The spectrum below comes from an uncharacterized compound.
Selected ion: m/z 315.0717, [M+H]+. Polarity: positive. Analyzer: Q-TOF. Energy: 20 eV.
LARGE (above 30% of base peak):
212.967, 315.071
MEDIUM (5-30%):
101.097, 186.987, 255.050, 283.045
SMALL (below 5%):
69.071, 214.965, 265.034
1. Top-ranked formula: C13H19BrN2O2
2. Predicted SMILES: CCC(C)C(OC)C(=O)Nc1ccc(Br)c(C)n1
